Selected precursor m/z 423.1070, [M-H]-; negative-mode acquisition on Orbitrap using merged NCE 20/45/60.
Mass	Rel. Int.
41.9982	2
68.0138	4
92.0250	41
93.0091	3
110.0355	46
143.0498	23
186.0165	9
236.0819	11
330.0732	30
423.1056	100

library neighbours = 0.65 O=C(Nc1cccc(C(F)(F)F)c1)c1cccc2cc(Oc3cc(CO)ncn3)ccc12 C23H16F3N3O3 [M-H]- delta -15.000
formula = C22H15F3N4O2
fragments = 236.0819 C14H10N3O-, 143.0498 C10H7O-, 110.0355 C4H4N3O-, 92.0250 C4H2N3-
diagnostic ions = 41.9982 = cyanate
smiles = c1ccc(NC(=O)c2cccc3cc(Oc4ccnc(N)n4)ccc23)cc1C(F)(F)F
